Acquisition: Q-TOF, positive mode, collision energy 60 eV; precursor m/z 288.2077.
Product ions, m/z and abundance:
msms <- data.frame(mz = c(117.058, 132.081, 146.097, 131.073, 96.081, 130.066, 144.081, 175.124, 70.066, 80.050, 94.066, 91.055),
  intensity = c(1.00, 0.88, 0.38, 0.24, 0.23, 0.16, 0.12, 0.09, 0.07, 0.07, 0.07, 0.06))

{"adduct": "[M+H]+", "formula": "C17H25N3O", "name": "1-(piperidin-1-yl)-2-[4-(pyridin-2-yl)piperidin-1-yl]ethan-1-one", "smiles": "O=C(CN1CCC(c2ccccn2)CC1)N1CCCCC1"}
